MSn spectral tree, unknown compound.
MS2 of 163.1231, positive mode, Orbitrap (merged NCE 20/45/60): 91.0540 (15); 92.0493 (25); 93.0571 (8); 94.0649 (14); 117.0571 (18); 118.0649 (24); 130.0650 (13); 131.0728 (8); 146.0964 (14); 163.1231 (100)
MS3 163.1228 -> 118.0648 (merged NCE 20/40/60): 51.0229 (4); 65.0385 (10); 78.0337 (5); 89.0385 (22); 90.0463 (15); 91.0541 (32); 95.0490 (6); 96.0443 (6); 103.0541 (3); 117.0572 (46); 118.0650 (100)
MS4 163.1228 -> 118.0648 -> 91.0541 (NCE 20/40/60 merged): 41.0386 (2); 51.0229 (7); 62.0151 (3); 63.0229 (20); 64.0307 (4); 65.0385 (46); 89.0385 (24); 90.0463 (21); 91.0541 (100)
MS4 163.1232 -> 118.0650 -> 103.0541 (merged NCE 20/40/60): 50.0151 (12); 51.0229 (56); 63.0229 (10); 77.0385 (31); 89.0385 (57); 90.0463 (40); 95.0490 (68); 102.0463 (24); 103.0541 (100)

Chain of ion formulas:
C10H15N2+ -(C2H7N)-> C8H8N+ -(CHN)-> C7H7+
C10H15N2+ -(C2H7N)-> C8H8N+ -(HN)-> C8H7+
Adduct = [M+H]+
Formula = C10H14N2
Class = Alkaloids and derivatives
Smiles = c1cncc(C2CCCCN2)c1
Name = 3-(piperidin-2-yl)pyridine
Main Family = Solanaceae
